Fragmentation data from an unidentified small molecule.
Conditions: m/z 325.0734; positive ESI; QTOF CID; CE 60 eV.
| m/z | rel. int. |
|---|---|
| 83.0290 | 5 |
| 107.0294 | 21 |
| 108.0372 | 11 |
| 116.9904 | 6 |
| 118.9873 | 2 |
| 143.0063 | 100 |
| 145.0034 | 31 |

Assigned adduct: [M+H]+. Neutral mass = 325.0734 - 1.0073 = 324.0661 Da.
My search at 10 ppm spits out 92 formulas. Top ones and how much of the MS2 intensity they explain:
C15H17Cl2F3 +0.6 ppm, 100%
C14H11F3N4S +1.5 ppm, 100%
C13H13ClF4N2O +2.7 ppm, 100%
Coverage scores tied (C13H13ClF4N2O, C15H17Cl2F3); formula set to C13H13ClF4N2O (+2.7 ppm, RDBE 6).
Product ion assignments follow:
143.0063 C7H5ClF+, loss of C6H9F3N2O
108.0372 C7H5F+, loss of C6H9ClF3N2O
107.0294 C7H4F+, loss of C6H10ClF3N2O
Conclusion: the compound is NC(=O)C1CN(Cc2ccc(Cl)cc2F)CC1C(F)(F)F, formula C13H13ClF4N2O.
